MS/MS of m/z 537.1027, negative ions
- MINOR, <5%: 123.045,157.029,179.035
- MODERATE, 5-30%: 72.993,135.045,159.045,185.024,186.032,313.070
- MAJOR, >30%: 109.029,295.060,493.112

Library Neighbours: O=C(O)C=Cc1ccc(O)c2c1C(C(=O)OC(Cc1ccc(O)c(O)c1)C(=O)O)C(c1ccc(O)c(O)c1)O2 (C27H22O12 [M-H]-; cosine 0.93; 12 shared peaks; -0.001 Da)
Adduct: [M-H]-
Neutral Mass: 538.1111
Formula: C27H22O12
Fragments: 493.112 C26H21O10-; 295.060 C17H11O5-; 185.024 C11H5O3-; 135.045 C8H7O2-; 109.029 C6H5O2-
Neutral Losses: CO2 (carbon dioxide) to 493.112
Smiles: O=C(C=Cc1ccc(O)c2c1C(C(=O)O)C(c1ccc(O)c(O)c1)O2)OC(Cc1ccc(O)c(O)c1)C(=O)O
Name: Lithospermic acid
Main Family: Lamiaceae
Instrument: Orbitrap ID-X
Collision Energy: NCE 15/20/60 merged
